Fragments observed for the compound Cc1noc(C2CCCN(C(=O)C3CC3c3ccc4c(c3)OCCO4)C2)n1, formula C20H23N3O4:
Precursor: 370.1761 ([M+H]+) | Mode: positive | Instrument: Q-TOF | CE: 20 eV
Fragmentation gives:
m/e & I [%] & Annotation \\
166.0983 & 2 & C8H12N3O+ \\
168.1135 & 25 & C8H14N3O+ \\
175.0761 & 8 & C11H11O2+ \\
203.0709 & 100 & C12H11O3+ \\
370.1769 & 56 & C20H24N3O4+ \\
